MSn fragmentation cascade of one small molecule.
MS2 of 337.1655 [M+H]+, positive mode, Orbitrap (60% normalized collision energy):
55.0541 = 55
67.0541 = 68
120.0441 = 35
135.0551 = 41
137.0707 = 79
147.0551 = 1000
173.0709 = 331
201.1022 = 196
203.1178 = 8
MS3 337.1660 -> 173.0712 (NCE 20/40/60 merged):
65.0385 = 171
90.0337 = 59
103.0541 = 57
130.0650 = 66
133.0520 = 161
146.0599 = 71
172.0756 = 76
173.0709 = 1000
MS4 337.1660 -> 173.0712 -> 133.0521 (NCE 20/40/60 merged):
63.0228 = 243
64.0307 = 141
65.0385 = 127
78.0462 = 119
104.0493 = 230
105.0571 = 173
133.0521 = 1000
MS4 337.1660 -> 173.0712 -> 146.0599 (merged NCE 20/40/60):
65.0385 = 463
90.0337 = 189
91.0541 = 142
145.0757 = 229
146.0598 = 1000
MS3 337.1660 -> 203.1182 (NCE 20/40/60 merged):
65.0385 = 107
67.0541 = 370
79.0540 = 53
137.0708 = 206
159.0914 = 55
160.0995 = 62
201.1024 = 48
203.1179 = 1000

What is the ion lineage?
C19H21N4O2+ -(C9H12N2O)-> C10H9N2O+ -(C2H2N)-> C8H7NO+
C19H21N4O2+ -(C9H12N2O)-> C10H9N2O+ -(CHN)-> C9H8NO+
C19H21N4O2+ -(C7H6N2O)-> C12H15N2O+
formula	C19H20N4O2
smiles	c1ccc2oc(N3CCC(COc4ccc(C5CC5)nn4)C3)nc2c1
